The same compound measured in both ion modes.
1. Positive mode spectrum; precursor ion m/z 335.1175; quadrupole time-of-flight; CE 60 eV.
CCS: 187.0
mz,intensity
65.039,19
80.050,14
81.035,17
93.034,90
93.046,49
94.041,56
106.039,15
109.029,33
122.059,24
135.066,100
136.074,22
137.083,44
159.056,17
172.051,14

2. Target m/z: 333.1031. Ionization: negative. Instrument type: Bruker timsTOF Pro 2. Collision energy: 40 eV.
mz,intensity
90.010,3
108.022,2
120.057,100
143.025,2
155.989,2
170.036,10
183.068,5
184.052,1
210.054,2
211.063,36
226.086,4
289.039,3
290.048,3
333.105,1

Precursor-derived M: 334.1102 from 335.1175 as [M+H]+; 334.1104 from 333.1031 as [M-H]-.
Molecular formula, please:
C15H18N4O3S
Assign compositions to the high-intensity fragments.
from the [M+H]+ precursor, 137.083 C6H9N4+, 135.066 C6H7N4+, 93.046 C5H5N2+, 93.034 C6H5O+, 65.039 C5H5+
Structure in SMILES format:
c1(S(=O)(=O)Nc2nn(C)c(C)c2C#N)ccc(OC(C)C)cc1
